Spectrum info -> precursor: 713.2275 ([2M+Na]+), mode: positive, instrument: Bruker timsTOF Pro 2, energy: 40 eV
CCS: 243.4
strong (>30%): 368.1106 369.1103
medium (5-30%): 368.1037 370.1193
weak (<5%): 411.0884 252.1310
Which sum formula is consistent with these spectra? C16H18F3NO4.
